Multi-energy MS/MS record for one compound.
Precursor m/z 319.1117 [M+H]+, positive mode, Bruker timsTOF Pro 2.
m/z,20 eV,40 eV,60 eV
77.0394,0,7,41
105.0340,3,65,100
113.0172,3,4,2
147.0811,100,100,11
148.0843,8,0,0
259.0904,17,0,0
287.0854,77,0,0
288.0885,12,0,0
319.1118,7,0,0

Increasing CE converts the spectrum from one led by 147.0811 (C10H11O+) to one led by 105.0340 (C7H5O+).
{"fragments": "287.0854 C15H15N2O2S+; 259.0904 C14H15N2OS+; 147.0811 C10H11O+; 105.0340 C7H5O+; 77.0394 C6H5+", "formula": "C16H18N2O3S", "smiles": "COCc1csc(NC(=O)C2(c3ccccc3)CCCO2)n1"}
